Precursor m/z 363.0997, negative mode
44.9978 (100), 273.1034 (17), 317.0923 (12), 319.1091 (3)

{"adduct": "[M+HCOO]-", "formula": "C16H15FN2O4", "fragments": "319.1091 C16H16FN2O4-; 273.1034 C15H14FN2O2-; 44.9978 CHO2-", "class": "Organoheterocyclic compounds > Quinolines and derivatives > Quinoline carboxylic acids", "groups": "carboxylic acid, primary amine, benzene ring, pyridine, aryl fluoride", "smiles": "CC1COc2c(C3(N)CC3)c(F)cc3c(=O)c(C(=O)O)cn1c23", "name": "Pazufloxacin", "instrument": "Orbitrap ID-X", "collision_energy": "NCE 20"}
